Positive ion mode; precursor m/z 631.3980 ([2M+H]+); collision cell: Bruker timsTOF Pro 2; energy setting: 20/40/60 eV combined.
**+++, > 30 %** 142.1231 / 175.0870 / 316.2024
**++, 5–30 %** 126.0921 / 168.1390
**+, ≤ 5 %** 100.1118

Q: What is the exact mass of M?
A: 315.1947
Q: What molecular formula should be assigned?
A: C18H25N3O2
Q: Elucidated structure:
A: C(C(=O)N1CCCCCC1)C(C)Nc1ccc2c(c1)C(=O)NC2
